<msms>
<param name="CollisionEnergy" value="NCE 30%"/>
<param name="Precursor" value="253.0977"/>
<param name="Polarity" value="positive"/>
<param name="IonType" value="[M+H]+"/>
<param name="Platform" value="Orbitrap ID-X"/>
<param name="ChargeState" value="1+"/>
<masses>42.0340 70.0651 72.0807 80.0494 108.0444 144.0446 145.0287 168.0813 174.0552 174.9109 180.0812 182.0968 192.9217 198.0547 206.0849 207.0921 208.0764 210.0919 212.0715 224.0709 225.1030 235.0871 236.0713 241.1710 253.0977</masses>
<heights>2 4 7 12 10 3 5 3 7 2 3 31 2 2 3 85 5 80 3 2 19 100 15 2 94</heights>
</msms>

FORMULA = C15H12N2O2
SMILES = Cn1cccc1C=C1C(=O)NC(=O)c2ccccc21
